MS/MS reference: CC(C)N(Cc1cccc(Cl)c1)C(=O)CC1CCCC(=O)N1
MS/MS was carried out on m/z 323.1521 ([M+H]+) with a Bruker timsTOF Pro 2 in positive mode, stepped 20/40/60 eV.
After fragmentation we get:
TALL	323.153 125.016 98.060
MEDIUM	222.069 184.089 140.071
CCS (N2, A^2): 179.8
